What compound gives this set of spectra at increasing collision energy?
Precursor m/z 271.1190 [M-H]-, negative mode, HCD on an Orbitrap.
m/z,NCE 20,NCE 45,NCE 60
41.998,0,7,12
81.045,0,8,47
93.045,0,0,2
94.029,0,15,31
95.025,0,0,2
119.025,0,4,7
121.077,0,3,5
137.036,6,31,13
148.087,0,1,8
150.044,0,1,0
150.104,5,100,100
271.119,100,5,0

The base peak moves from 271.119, C14H15N4O2-, at the lowest energy to 150.104, C8H12N3-, at the highest.
Main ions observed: 150.104 C8H12N3-, 137.036 C6H5N2O2-, 94.029 C5H4NO-, 81.045 C4H5N2-, 41.998 CNO-
Provide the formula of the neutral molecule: C14H16N4O2
Please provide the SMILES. O=C(c1ccc[nH]c1=O)N1CCCC(c2ccn[nH]2)C1
